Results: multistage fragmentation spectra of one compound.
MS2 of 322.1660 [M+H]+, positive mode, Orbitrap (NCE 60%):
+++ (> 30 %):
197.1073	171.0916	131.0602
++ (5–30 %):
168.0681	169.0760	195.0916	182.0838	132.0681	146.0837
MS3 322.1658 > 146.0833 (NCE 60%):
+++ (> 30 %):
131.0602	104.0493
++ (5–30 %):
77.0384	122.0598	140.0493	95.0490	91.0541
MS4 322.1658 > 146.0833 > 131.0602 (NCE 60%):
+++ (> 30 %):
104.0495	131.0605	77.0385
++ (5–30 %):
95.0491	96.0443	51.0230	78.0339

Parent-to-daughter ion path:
C18H20N5O+ -(C9H10N3O)-> C9H10N2+ -(CH3)-> C8H7N2+
Proposed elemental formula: C18H19N5O. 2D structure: n1cccc2ccc(C3CCN(c4cc(OC)ncn4)CC3)nc12.
